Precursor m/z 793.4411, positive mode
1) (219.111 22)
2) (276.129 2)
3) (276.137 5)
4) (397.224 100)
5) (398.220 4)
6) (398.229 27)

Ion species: [2M+H]+. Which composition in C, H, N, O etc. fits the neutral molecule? C22H28N4O3. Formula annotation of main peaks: 397.224 C22H29N4O3+. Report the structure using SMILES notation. CCc1ccccc1NC(=O)CNC(=O)c1ccc(N2CC(C)OC(C)C2)nc1. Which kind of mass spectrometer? Bruker timsTOF Pro 2. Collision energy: 40 eV. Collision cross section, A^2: 289.5.
